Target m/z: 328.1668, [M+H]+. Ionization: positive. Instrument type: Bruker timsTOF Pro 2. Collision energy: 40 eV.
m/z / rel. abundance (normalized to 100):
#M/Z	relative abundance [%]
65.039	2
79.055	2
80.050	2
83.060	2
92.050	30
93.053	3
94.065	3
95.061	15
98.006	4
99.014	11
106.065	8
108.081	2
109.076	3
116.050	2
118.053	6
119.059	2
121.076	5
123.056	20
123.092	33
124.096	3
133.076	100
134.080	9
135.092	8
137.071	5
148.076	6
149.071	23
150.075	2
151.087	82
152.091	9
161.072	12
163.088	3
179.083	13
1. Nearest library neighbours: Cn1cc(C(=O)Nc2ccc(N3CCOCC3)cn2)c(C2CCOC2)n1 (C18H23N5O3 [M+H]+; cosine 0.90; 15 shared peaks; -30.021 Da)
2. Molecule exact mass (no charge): 327.1583
3. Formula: C18H21N3O3
4. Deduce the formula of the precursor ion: C18H22N3O3+
5. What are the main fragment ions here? 179.083 C9H11N2O2+, 151.087 C8H11N2O+, 149.071 C8H9N2O+, 133.076 C8H9N2+, 123.092 C7H11N2+, 123.056 C6H7N2O+, 95.061 C5H7N2+, 92.050 C6H6N+
6. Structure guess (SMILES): COc1ccc2c(c1)CCN2C(=O)c1cn(C)nc1C1CCOC1
